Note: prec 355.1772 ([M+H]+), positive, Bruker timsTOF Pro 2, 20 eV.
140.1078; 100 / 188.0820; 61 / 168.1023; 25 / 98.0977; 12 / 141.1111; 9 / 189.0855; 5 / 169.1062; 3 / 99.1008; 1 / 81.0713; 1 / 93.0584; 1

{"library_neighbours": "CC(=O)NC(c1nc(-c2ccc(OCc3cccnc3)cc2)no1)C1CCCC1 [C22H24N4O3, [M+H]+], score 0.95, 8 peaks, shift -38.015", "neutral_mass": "354.1692", "candidate_formulas": "C19H22N4O3 (+2.1 ppm), C11H23F5N4O3 (+2.5 ppm), C15H27FO8 (+2.6 ppm), C19H30O2S2 (+3.4 ppm), C10H27N8O2PS (-4.5 ppm); 51 CHNOPSFCl formulas within 10 ppm", "formula": "C19H22N4O3", "groups": "amide, benzene ring", "smiles": "CC(=O)NC(C(=O)Nc1ccc(Oc2cnccn2)cc1)C1CCCC1"}
